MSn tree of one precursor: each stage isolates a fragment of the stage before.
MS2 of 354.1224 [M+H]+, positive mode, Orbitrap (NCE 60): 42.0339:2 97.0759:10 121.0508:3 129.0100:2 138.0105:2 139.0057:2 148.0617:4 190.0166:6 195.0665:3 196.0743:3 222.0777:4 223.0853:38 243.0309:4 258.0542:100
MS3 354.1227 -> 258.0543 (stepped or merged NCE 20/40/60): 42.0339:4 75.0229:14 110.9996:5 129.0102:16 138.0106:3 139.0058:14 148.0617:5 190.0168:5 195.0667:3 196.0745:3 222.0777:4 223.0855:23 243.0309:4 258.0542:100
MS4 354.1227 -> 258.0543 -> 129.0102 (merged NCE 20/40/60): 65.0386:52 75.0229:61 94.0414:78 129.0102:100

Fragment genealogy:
C17H17ClN7+ -(C5H8N2)-> C12H9ClN5+
So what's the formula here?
C17H16ClN7
Canonical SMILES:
Cc1cc(C)n(-c2nc(Nc3ccc(Cl)cc3)c3ncn(C)c3n2)n1
